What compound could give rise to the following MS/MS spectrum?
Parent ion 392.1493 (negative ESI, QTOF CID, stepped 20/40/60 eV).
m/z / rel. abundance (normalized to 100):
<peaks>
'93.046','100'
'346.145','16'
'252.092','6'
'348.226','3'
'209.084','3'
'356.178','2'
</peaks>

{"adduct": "[M+HCOO]-", "neutral_mass": "347.1513", "precursor_ion": "C18H23ClN5O3-", "fragments": "346.145 C17H21ClN5O-, 252.092 C12H15ClN3O-, 93.046 C5H5N2-", "neutral_losses": "CH2O2 (formic acid from the adduct) to 346.145", "formula": "C17H22ClN5O", "rdbe": "9", "groups": "tertiary amine; urea; benzene ring; piperazine; pyrazole; aryl chloride", "smiles": "C1CN(C(=O)NC(C)c2cn[nH]c2)CCN1Cc1ccc(Cl)cc1"}
